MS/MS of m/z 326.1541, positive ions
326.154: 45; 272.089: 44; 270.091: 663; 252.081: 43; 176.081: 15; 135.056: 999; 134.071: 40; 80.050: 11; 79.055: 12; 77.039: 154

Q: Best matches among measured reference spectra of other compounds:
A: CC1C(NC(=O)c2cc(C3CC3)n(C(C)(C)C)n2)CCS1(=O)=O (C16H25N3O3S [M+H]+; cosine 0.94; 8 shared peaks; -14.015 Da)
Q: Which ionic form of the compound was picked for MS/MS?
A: [M+H]+
Q: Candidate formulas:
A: C15H23N3O3S (+2.5 ppm), C13H20FN7S (-5.1 ppm), C17H24ClNO3 (+7.2 ppm), C12H19N7O4 (-9.3 ppm); 36 CHNOPSFCl formulas within 10 ppm
Q: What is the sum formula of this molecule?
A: C15H23N3O3S
Q: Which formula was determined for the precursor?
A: C15H24N3O3S+
Q: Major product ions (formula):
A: 270.091 C11H16N3O3S+, 252.081 C11H14N3O2S+, 135.056 C7H7N2O+
Q: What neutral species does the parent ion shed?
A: C4H8 (butene) to 270.091
Q: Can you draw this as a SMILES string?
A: CC(C)(C)n1nc(C2CC2)cc1C(=O)NC1CCS(=O)(=O)C1
Q: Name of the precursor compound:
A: 1-tert-butyl-3-cyclopropyl-N-(1,1-dioxo-1lambda6-thiolan-3-yl)-1H-pyrazole-5-carboxamide
Q: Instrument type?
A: Bruker timsTOF Pro 2
Q: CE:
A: 20/40/60 eV combined
Q: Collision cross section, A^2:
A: 181.9
